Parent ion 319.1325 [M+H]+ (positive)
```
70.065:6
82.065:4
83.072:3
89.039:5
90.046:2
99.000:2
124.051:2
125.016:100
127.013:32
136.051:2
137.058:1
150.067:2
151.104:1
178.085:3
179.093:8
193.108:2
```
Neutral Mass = 318.1247
Candidate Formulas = C16H19ClN4O (+1.5 ppm), C11H19ClF4N4 (+5.6 ppm), C17H14N6O (+7.3 ppm), C13H22F4O2S (-7.7 ppm), C13H23ClN4OS (-9.1 ppm); 55 CHNOPSFCl formulas within 10 ppm
Formula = C16H19ClN4O
Groups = tertiary amine, benzene ring, piperazine, aryl chloride
Smiles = c1ccc(Cl)cc1COc1cncc(N2CCN(C)CC2)n1
Instrument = Bruker timsTOF Pro 2
Collision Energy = 40 eV
Ccs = 170.1
